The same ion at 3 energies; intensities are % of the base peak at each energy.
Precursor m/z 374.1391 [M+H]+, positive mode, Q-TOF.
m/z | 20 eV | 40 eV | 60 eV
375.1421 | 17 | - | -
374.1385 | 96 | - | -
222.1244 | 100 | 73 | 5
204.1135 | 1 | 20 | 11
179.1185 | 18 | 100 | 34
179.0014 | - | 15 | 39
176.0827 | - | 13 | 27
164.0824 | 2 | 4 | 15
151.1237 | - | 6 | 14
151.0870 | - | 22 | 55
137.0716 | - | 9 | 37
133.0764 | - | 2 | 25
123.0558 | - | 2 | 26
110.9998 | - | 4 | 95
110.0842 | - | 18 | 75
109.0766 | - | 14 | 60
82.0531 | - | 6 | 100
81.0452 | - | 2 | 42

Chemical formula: C18H20ClN5O2
Propose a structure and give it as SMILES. CCn1ccnc1C1OCCCC1Nc1nc(-c2cccc(Cl)c2)no1
